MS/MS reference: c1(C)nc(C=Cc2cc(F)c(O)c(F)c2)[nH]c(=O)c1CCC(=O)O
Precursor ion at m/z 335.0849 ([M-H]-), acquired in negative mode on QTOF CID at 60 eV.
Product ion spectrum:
112.019 40
129.016 68 C6H3F2O-
140.015 31
153.016 241 C8H3F2O-
155.025 35 C9H3N2O-
155.031 275 C8H5F2O-
160.020 77
162.036 40
180.026 999
181.013 30
227.062 168 C13H8FN2O-
247.069 32 C13H9F2N2O-
247.074 43
248.075 32
255.057 107 C14H8FN2O2-
275.063 333 C14H9F2N2O2-
